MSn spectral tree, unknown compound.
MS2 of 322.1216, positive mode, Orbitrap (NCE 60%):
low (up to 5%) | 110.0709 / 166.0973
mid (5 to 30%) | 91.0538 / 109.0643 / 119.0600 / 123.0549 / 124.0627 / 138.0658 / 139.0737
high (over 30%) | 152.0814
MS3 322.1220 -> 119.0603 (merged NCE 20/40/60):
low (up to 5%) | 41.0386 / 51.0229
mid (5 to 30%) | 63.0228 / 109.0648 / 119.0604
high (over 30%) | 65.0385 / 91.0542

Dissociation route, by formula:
C15H20N3O3S+ -(C8H13NO3S)-> C7H7N2+
PRECURSOR_TYPE:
[M+H]+
Assigned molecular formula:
C15H19N3O3S
Best-matching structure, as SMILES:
CCN(c1nc(C)cc(OC)n1)S(=O)(=O)c1ccc(C)cc1
Compound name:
N-ethyl-N-(4-methoxy-6-methylpyrimidin-2-yl)-4-methylbenzenesulfonamide
